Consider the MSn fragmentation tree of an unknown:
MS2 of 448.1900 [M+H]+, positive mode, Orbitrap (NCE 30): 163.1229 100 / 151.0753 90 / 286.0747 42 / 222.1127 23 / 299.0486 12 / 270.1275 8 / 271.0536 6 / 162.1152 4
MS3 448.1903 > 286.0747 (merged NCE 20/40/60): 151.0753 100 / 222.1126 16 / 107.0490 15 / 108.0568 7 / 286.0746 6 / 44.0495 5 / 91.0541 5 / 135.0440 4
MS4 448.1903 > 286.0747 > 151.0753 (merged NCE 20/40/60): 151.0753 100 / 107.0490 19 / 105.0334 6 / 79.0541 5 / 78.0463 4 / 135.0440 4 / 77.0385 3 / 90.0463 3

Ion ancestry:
C22H30N3O5S+ -(C10H14N2)-> C12H16NO5S+ -(C3H5NO3S)-> C9H11O2+
Q: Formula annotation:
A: C22H29N3O5S
Q: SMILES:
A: COc1ccc(CC(=O)NCCS(=O)(=O)N2CCN(c3ccccc3)CC2)cc1OC
